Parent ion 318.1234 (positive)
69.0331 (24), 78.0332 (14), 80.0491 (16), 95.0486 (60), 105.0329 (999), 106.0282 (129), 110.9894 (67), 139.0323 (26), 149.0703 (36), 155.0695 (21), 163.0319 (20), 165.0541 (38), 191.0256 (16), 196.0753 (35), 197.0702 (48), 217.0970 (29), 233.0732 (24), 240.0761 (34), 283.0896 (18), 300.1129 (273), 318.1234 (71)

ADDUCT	[M+H]+
FORMULA	C19H15N3O2
FRAGMENTS	300.1129 C19H14N3O+; 106.0282 C6H4NO+; 105.0329 C7H5O+
NEUTRAL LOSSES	H2O (water) to 300.1129
NAME	N-[4-(benzoylamino)phenyl]nicotinamide
SMILES	O=C(Nc1ccc(NC(=O)c2cccnc2)cc1)c1ccccc1
INSTRUMENT	Orbitrap ID-X
COLLISION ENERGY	NCE 45
